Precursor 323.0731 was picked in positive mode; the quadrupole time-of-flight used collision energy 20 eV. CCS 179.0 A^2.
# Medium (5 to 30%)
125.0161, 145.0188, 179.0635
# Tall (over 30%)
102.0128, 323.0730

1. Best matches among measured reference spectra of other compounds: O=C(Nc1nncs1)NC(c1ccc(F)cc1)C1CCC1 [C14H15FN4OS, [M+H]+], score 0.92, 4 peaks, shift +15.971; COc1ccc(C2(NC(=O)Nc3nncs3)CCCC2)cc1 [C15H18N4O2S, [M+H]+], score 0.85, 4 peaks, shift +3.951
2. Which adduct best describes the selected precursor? [M+H]+
3. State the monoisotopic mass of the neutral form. 322.0655
4. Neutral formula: C14H15ClN4OS
5. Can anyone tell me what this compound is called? 1-[(4-chlorophenyl)(cyclobutyl)methyl]-3-(1,3,4-thiadiazol-2-yl)urea
6. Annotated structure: O=C(Nc1nncs1)NC(c1ccc(Cl)cc1)C1CCC1
